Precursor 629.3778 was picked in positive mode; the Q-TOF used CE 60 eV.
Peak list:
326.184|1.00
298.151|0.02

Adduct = [2M+Na]+
Formula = C17H25N3O2
Fragments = 326.184 C17H25N3NaO2+
